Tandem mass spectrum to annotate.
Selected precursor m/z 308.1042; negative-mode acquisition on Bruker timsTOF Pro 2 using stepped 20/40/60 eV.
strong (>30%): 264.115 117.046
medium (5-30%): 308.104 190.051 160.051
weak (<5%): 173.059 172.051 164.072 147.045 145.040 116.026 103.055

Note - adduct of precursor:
[M-H]-
Calculated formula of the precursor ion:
C17H14N3O3-
Fragment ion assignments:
264.115 C16H14N3O-; 190.051 C10H8NO3-; 160.051 C8H6N3O-; 147.045 C9H7O2-; 117.046 C7H5N2-
What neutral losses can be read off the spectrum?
CO2 (carbon dioxide) to 264.115
So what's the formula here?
C17H15N3O3
Proposed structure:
O=C(NC(Cc1ccccc1)C(=O)O)c1n[nH]c2ccccc12
